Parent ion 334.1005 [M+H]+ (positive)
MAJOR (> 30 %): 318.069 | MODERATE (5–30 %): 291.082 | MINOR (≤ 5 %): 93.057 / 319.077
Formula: C19H15N3OS
Smiles: COc1ccccc1-c1ccc(C#N)c(SCc2ccncc2)n1
Instrument: Orbitrap ID-X
Collision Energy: NCE 60
